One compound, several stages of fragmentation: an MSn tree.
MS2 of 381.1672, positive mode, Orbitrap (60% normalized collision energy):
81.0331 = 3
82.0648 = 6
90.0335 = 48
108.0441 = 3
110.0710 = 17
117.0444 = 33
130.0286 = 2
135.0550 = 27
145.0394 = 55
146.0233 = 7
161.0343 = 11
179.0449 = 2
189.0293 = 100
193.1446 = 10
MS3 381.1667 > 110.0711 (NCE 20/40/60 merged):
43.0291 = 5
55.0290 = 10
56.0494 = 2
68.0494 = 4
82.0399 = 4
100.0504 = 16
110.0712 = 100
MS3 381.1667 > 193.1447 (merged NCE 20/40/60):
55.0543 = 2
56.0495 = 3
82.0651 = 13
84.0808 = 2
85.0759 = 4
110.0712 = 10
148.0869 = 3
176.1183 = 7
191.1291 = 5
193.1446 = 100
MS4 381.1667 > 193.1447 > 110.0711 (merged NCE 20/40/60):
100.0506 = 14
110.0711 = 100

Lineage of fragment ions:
C19H21N6O3+ -(C14H13N3O3)-> C5H8N3+
C19H21N6O3+ -(C9H4N2O3)-> C10H17N4+ -(C5H9N)-> C5H8N3+
Adduct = [M+H]+
Formula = C19H20N6O3
Smiles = O=C(c1cccc(-c2noc(=O)[nH]2)c1)N1CCC(c2nnc3n2CCC3)CC1
